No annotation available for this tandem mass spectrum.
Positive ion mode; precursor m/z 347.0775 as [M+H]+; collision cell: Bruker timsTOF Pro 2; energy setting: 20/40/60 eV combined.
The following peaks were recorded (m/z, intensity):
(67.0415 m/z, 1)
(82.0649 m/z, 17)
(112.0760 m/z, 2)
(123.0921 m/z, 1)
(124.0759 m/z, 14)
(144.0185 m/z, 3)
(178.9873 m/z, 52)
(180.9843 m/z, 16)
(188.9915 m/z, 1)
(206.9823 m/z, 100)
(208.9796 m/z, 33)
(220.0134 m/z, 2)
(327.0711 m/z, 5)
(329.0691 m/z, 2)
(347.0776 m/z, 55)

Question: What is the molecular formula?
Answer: C15H14ClF3N2O2
Question: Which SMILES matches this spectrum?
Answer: Cc1noc(C)c1CCNC(=O)c1ccc(Cl)c(C(F)(F)F)c1
